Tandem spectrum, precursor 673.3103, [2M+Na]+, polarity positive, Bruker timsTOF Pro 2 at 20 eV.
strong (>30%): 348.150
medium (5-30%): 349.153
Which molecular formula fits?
C16H21F2N3O2
Proposed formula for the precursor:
C32H42F4N6NaO4+
